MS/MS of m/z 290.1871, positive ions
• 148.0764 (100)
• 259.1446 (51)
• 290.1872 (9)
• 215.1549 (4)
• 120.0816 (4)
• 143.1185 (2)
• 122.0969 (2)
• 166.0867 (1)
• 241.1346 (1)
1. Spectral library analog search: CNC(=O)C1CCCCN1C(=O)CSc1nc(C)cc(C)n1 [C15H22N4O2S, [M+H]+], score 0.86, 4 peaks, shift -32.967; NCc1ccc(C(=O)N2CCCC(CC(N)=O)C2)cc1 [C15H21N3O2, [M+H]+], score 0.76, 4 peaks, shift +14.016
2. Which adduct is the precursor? [M+H]+
3. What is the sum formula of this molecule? C16H23N3O2
4. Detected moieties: amide, pyridine, piperidine
5. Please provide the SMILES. CNC(=O)C1CCCCN1C(=O)CCCc1ccccn1
6. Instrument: Bruker timsTOF Pro 2
7. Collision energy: 20 eV
8. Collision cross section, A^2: 166.8
